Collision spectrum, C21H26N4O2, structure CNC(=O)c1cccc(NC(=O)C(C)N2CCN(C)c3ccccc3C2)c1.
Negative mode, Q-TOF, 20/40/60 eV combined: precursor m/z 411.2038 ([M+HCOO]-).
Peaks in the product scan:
365.1977 999 C21H25N4O2-
149.0721 546 C8H9N2O-
203.0823 85 C11H11N2O2-
175.0504 64 C9H7N2O2-
92.0506 31 C6H6N-
246.1218 31
CCS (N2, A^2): 204.2
